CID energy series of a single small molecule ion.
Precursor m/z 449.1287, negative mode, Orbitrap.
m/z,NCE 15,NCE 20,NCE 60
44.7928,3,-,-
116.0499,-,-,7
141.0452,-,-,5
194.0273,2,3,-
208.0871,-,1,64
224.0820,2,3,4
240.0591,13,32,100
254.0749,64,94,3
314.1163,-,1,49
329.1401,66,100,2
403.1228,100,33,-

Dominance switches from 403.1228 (C22H19N4O2S-) to 240.0591 (C13H10N3S-) across the collision energy range.
- Which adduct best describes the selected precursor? [M+HCOO]-
- Write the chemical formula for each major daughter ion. 403.1228 C22H19N4O2S-; 254.0749 C14H12N3S-; 240.0591 C13H10N3S-; 208.0871 C13H10N3-
- Suggest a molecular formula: C22H20N4O2S
- What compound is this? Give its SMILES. c1ccc(-c2cnn3c(SCC(=O)Nc4ccc(OC)cc4)cc(C)nc23)cc1
